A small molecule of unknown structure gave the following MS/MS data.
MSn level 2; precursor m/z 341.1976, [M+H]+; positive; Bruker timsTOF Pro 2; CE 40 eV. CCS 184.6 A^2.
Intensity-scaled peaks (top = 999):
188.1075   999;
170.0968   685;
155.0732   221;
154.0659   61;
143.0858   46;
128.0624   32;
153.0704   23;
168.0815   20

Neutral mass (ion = [M+H]+): 341.1976 - 1.0073 = 340.1903 Da.
My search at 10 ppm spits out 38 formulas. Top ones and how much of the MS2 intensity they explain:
C10H26FN8O2P +0.8 ppm, 89%
C19H24N4O2 +1.2 ppm, 100%
C9H22F2N10O2 +2.3 ppm, 88%
C12H21FN10O +5.7 ppm, 95%
Most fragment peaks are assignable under C19H24N4O2, so it is kept (+1.2 ppm, RDBE 10).
The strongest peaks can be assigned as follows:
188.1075 C12H14NO+, loss of C7H11N3O
170.0968 C12H12N+, loss of C7H13N3O2
155.0732 C11H9N+, loss of C8H16N3O2
154.0659 C11H8N+, loss of C8H17N3O2
143.0858 C11H11+, loss of C8H14N4O2
128.0624 C10H8+, loss of C9H17N4O2
Which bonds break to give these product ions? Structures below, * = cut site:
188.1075 *C(=O)c1cc(C)ccc1N1CCCC1
Annotated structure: N-[(1S,2R,3R)-3-hydroxy-2-(1H-pyrazol-1-yl)cyclobutyl]-5-methyl-2-(pyrrolidin-1-yl)benzamide (C19H24N4O2), Cc1ccc(N2CCCC2)c(C(=O)NC2CC(O)C2n2cccn2)c1
